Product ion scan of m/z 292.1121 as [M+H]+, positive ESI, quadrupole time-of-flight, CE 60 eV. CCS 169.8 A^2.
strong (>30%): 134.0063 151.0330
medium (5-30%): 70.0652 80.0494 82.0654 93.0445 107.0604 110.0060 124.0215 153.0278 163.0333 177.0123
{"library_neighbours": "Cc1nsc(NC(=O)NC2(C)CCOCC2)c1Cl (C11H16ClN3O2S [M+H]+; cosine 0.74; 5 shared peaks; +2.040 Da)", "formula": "C14H17N3O2S", "groups": "methoxy; carbamate; pyridine; piperidine; thiophene", "smiles": "COC(=O)N1CCC(Nc2ccnc3ccsc23)CC1"}
